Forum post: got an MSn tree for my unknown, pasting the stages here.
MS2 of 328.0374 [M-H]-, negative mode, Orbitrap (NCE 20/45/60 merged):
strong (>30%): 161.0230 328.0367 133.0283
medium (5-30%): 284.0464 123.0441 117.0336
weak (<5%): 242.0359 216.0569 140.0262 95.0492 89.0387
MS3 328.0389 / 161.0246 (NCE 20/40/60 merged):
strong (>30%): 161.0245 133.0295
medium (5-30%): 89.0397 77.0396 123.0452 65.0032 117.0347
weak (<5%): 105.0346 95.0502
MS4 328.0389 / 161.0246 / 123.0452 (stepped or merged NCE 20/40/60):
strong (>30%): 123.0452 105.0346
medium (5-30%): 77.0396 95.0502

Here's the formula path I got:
C17H11ClNO4-, minus C8H6ClNO gives C9H5O3-
Proposed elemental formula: C17H12ClNO4. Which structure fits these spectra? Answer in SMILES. Cc1ccc(Cl)cc1NC(=O)c1cc2ccc(O)cc2oc1=O.
